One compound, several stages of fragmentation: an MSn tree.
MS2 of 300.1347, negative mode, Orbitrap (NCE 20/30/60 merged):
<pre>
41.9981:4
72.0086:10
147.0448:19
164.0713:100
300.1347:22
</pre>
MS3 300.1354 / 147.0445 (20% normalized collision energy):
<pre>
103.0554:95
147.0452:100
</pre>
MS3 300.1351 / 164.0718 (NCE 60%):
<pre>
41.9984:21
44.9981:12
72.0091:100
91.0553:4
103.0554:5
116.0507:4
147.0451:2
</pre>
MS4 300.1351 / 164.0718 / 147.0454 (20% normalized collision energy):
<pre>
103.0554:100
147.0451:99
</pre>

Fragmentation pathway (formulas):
C16H18N3O3-, minus C7H11N3O gives C9H7O2-
C16H18N3O3-, minus C7H8N2O gives C9H10NO2-, minus H3N gives C9H7O2-
{"adduct": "[M-H]-", "formula": "C16H19N3O3", "smiles": "c1cccc(CC(NC(=O)Cc2c(C)n[nH]c2C)C(=O)O)c1"}
